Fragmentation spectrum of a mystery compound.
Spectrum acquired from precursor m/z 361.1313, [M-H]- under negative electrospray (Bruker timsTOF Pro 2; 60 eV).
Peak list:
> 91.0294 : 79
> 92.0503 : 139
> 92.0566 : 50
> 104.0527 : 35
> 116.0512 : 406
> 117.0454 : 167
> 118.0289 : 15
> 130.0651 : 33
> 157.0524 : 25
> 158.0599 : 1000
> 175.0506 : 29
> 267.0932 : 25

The [M-H]- assignment implies a neutral mass of 361.1313 + 1.0073 = 362.1386 Da.
Formula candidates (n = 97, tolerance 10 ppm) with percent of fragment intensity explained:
C13H18N10OS 0.0 ppm, 100%
C20H18N4O3 +1.9 ppm, 98%
C10H16F2N10O3 +3.0 ppm, 100%
C12H22N6O5S +3.7 ppm, 100%
Candidate C20H18N4O3 preferred (+1.9 ppm, RDBE 14); candidates such as C13H18N10OS achieve the same coverage only with more heteroatom kinds.
Fragment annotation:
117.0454 C7H5N2-, loss of C13H12N2O3
116.0512 C8H6N-, loss of C12H11N3O3
104.0527 C7H6N-, loss of C13H11N3O3
92.0503 C6H6N-, loss of C14H11N3O3
91.0294 C5H3N2-, loss of C15H14N2O3
Result: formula C20H18N4O3, SMILES CNC(=O)c1ccccc1NC(=O)c1nn(-c2ccccc2)c(C)cc1=O
